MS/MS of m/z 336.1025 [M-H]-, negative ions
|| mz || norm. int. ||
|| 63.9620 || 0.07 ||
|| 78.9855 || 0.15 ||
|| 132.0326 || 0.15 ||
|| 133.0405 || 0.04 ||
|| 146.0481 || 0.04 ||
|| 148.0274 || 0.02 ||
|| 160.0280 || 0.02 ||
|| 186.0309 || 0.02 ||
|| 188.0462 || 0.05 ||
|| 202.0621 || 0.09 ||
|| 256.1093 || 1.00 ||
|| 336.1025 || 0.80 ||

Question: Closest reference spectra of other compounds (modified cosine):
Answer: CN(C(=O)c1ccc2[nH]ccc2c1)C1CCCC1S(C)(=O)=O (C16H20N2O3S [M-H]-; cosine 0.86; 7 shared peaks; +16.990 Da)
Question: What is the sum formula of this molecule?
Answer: C15H19N3O4S
Question: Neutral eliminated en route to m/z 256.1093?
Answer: CH4O2S
Question: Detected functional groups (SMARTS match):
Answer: amide, sulfone, benzene ring, imidazole
Question: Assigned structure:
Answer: CS(=O)(=O)C1CCCN(C(=O)c2ccc3[nH]c(=O)[nH]c3c2)CC1
Question: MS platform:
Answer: Orbitrap ID-X
Question: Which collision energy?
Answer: stepped or merged NCE 20/45/60
